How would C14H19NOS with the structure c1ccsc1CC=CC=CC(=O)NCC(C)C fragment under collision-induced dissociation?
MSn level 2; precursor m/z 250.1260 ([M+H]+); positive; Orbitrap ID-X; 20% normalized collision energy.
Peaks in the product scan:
250.1260 | 100%; 177.0371 | 9%; 166.1229 | 9%; 153.1147 | 2%; 151.0576 | 5%; 149.0420 | 30%; 135.0262 | 2%; 115.0542 | 8%;
111.0263 | 2%; 110.0600 | 4%; 97.0105 | 10%; 74.0963 | 7%; 67.0541 | 9%; 57.0699 | 11%
